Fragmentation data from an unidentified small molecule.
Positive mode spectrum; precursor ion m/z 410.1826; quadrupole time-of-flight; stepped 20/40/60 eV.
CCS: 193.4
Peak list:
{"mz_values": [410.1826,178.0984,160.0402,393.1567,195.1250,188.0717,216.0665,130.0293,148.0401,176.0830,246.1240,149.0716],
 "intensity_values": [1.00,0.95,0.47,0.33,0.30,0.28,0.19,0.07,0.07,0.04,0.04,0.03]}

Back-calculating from [M+H]+, 410.1826 - 1.0073 yields a neutral mass of 409.1753 Da.
The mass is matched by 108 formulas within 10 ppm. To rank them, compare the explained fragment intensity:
C21H23N5O4 +0.8 ppm, 100%
C18H24FN5O5 -2.0 ppm, 100%
C16H24ClN9O2 +2.9 ppm, 100%
Coverage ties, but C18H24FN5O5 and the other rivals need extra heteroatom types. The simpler C21H23N5O4 is right (+0.8 ppm; RDBE 13).
Reading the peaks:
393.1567 C21H21N4O4+, loss of ammonia (H3N)
195.1250 C9H15N4O+, loss of C12H9NO3
188.0717 C11H10NO2+, loss of C10H14N4O2
178.0984 C9H12N3O+, loss of C12H12N2O3
160.0402 C9H6NO2+, loss of C12H18N4O2
Substructures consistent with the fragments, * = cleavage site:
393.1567 *C(=O)c1cc(C2CCCN(C(=O)CCCN3C(=O)c4ccccc4C3=O)C2)n[nH]1
195.1250 *N1CCCC(c2cc(C(N)=O)[nH]n2)C1
188.0717 *CCCN1C(=O)c2ccccc2C1=O
160.0402 *CN1C(=O)c2ccccc2C1=O
Our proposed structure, NC(=O)c1cc(C2CCCN(C(=O)CCCN3C(=O)c4ccccc4C3=O)C2)n[nH]1, matches the formula C21H23N5O4.
